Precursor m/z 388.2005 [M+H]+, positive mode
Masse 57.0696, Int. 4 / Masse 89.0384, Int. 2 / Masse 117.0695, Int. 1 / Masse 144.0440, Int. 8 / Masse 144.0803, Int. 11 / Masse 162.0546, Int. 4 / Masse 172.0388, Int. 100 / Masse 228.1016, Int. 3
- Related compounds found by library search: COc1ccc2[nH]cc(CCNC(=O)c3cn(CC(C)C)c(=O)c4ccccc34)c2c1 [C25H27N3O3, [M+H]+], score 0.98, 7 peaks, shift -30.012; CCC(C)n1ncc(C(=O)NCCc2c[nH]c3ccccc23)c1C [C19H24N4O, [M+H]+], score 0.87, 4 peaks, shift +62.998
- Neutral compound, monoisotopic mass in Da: 387.1947
- Which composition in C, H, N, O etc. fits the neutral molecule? C24H25N3O2
- Fragment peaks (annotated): 228.1016 C14H14NO2+; 172.0388 C10H6NO2+; 144.0803 C10H10N+; 144.0440 C9H6NO+; 57.0696 C4H9+
- Deduced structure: CC(C)Cn1cc(C(=O)NCCc2c[nH]c3ccccc23)c2ccccc2c1=O
- Instrument: Orbitrap ID-X
- CE: NCE 60%
